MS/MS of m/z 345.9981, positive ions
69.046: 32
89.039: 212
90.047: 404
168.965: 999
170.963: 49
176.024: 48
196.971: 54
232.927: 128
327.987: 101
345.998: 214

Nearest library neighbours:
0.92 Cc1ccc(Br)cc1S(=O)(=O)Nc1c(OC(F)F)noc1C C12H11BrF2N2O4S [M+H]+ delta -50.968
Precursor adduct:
[M+H]+
What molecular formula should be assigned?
C10H12BrN5O2S
Please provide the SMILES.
Cc1c(Br)cccc1S(=O)(=O)NCc1nnn(C)n1
Annotated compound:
3-bromo-2-methyl-N-[(2-methyl-2H-1,2,3,4-tetrazol-5-yl)methyl]benzene-1-sulfonamide
Instrument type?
Bruker timsTOF Pro 2
Energy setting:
stepped 20/40/60 eV
